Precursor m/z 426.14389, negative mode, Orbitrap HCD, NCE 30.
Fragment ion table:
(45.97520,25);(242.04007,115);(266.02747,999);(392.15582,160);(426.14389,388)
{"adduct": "[M-H]-", "formula": "C18H23F6N3S", "fragments": "242.04007 C9H6F6N-", "smiles": "CN(C)C1CCCCC1NC(=S)NCc1cc(C(F)(F)F)cc(C(F)(F)F)c1"}
